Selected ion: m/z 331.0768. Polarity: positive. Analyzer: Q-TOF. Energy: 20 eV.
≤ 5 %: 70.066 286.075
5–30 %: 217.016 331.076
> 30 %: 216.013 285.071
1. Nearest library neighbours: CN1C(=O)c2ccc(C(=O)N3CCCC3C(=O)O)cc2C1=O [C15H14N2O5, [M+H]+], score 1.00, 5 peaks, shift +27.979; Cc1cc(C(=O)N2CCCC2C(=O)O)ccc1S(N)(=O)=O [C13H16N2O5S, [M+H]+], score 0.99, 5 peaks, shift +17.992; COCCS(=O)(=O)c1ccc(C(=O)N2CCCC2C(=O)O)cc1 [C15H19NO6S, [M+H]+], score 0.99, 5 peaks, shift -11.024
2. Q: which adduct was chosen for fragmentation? [M+H]+
3. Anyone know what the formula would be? C13H15FN2O5S
4. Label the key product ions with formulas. 285.071 C12H14FN2O3S+; 216.013 C8H7FNO3S+
5. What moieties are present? carboxylic acid; amide; sulfonamide; benzene ring; pyrrolidine; aryl fluoride
6. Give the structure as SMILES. CNS(=O)(=O)c1cc(C(=O)N2CCCC2C(=O)O)ccc1F
7. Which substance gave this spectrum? 1-[4-fluoro-3-(methylsulfamoyl)benzoyl]pyrrolidine-2-carboxylic acid
